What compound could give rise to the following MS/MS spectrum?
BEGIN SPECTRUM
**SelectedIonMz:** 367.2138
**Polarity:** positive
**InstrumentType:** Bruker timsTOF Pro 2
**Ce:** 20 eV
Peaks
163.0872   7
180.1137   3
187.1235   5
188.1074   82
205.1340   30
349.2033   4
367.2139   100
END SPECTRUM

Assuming [M+H]+, what neutral mass results? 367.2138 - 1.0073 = 366.2065 Da.
With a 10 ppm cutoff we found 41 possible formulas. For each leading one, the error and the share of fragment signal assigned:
C18H27FN4O3 -0.5 ppm, 97%
C21H26N4O2 +2.6 ppm, 100%
C18H30N4O2S -6.6 ppm, 97%
best_formula=C21H26N4O2 ppm_error=+2.6 rdbe=11
Formulas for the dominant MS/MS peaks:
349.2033 C21H25N4O+, loss of water (H2O)
205.1340 C12H17N2O+, loss of C9H10N2O
188.1074 C12H14NO+, loss of C9H13N3O
187.1235 C12H15N2+, loss of C9H12N2O2
163.0872 C9H11N2O+, loss of C12H16N2O
Structural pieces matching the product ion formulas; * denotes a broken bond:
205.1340 *NC(CN1CCCC1=O)c1ccccc1
188.1074 *C(CN1CCCC1=O)c1ccccc1
163.0872 *C(=O)Cc1n[nH]c2c1CCCC2
Final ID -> O=C(Cc1n[nH]c2c1CCCC2)NC(CN1CCCC1=O)c1ccccc1 | C21H26N4O2
